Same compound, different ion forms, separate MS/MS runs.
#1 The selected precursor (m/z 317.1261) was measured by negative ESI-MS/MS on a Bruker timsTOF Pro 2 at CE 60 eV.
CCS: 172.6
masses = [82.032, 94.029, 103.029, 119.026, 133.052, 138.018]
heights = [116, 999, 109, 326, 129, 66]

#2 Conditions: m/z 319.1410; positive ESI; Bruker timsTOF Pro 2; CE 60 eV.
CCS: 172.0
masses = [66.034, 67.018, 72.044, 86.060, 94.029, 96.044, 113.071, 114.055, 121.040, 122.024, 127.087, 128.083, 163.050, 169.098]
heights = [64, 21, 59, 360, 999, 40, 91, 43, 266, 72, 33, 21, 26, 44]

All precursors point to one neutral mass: 318.1334 from 317.1261 as [M-H]-, 318.1337 from 319.1410 as [M+H]+.
Identify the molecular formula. C15H18N4O4. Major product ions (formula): from the [M-H]- precursor, 119.026 C6H3N2O-; 103.029 C6H3N2-; 94.029 C5H4NO-; 82.032 C4H4NO-. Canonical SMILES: O=C(c1ncccc1O)N1CCOC(c2nnc(C(C)C)o2)C1.
